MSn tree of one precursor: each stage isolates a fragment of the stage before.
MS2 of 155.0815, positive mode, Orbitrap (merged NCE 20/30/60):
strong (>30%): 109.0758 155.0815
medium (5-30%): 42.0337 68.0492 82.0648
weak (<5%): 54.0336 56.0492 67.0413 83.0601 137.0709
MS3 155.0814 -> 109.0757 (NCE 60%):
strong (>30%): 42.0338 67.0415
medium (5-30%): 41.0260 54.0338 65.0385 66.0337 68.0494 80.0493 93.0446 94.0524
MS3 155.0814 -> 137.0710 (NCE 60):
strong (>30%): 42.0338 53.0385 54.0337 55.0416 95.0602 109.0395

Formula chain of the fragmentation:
C7H11N2O2+ -(CH2O2)-> C6H9N2+
C7H11N2O2+ -(H2O)-> C7H9N2O+
{"adduct": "[M+H]+", "formula": "C7H10N2O2", "smiles": "CC(C(=O)O)c1cnn(C)c1"}
